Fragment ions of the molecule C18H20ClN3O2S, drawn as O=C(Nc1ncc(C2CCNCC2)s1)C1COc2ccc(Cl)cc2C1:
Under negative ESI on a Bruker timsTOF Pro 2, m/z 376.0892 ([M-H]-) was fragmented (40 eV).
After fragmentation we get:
97.995 85 C3H2N2S-
145.030 41 C9H5O2-
153.012 528 C8H6ClO-
155.065 21 C7H11N2S-
167.027 49 C9H8ClO-
181.007 999 C9H6ClO2-
182.076 143 C8H12N3S-
CCS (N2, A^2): 198.7
